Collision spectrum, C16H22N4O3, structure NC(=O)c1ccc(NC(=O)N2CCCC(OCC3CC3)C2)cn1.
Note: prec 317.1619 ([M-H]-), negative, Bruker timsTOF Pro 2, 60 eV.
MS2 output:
119.025 [100.0]
93.046 [53.2]
136.052 [43.0]
91.031 [16.6]
121.041 [5.7]
118.040 [4.8]
69.036 [3.4]
71.051 [2.7]
